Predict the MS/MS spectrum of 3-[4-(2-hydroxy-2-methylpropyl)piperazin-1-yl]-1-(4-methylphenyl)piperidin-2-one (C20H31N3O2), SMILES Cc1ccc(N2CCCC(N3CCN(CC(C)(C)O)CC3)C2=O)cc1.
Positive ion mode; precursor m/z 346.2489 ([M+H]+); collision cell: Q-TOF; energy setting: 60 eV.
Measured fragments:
HIGH (> 30 %): 97.0761 [C5H9N2+], 160.1124 [C11H14N+]. MID (5–30 %): 83.0607 [C4H7N2+], 91.0544 [C7H7+], 98.0966 [C6H12N+], 99.0930 [C5H11N2+], 118.0652 [C8H8N+], 120.0810 [C8H10N+], 130.0654 [C9H8N+], 144.0810 [C10H10N+], 145.0885 [C10H11N+], 158.0964 [C11H12N+].
Collision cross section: 182.2
